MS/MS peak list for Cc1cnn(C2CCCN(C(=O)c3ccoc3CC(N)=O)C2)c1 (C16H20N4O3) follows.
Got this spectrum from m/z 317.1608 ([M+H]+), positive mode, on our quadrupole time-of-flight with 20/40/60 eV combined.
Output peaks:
strong (>30%): 84.081 124.040 135.008 166.134 300.135 317.161
medium (5-30%): 95.013 96.045 109.029 121.029 152.035 189.066 190.084 218.081 272.140
weak (<5%): 162.092
